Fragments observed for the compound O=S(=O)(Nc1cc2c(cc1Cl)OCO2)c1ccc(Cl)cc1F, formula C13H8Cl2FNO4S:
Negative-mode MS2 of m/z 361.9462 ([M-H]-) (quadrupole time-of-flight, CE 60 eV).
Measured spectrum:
#mass,RelativeIntensity
108.986,36
123.996,4
128.992,100
142.006,10
186.012,3
